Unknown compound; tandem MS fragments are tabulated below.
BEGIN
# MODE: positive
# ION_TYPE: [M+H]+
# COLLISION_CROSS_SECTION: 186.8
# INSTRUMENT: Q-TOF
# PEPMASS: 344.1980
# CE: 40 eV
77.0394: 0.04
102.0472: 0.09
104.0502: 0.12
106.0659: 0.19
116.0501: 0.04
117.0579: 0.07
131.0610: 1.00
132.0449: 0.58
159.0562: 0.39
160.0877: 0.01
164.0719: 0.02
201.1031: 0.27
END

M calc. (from [M+H]+): 344.1980 - 1.0073 = 343.1907 Da
Entry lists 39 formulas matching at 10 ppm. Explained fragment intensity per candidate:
C12H25N9OS +1.3 ppm, 76%
C19H25N3O3 +3.3 ppm, 100%
C13H26N7O2P +6.3 ppm, 76%
C14H23F2N7O -7.3 ppm, 76%
C12H22FN9O2 +7.8 ppm, 76%
Result: C19H25N3O3 explains the most MS/MS signal at +3.3 ppm, RDBE 9.
Sub-formulas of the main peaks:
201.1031 C12H13N2O+, loss of C7H13NO2
159.0562 C9H7N2O+, loss of C10H19NO2
132.0449 C8H6NO+, loss of C11H20N2O2
131.0610 C8H7N2+, loss of C11H19NO3
117.0579 C8H7N+, loss of C11H19N2O3
106.0659 C7H8N+, loss of C12H18N2O3
104.0502 C7H6N+, loss of C12H20N2O3
Fragment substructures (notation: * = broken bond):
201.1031 *C(c1ccccc1)c1noc(CCC)n1
159.0562 *c1nc(C(*)c2ccccc2)no1
132.0449 *C(=O)NC(*)c1ccccc1
106.0659 *NC(*)c1ccccc1
Pretty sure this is CCCc1nc(C(NC(=O)COC2CCCC2)c2ccccc2)no1 - formula checks out as C19H25N3O3.
